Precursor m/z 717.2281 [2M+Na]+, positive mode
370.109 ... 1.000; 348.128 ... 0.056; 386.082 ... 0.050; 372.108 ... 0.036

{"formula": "C18H21NO4S", "fragments": "370.109 C18H21NNaO4S+", "instrument": "Bruker timsTOF Pro 2", "collision_energy": "20 eV", "ccs": "260.1"}
